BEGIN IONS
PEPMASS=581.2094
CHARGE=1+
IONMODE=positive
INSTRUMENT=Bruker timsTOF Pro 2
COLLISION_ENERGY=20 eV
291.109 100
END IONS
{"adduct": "[2M+H]+", "formula": "C13H14N4O4", "rdbe": "9"}
